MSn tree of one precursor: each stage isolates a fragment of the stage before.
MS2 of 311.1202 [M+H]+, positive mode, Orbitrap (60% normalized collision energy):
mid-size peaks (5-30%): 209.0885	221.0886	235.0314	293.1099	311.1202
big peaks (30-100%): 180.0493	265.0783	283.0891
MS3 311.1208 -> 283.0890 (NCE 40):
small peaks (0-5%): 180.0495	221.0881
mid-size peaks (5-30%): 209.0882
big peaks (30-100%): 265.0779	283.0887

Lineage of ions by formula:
C15H17F2N2O3+ -(C2H4)-> C13H13F2N2O3+
FORMULA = C15H16F2N2O3
SMILES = CCCNc1c(F)cc2c(=O)c(C(=O)O)cn(CC)c2c1F
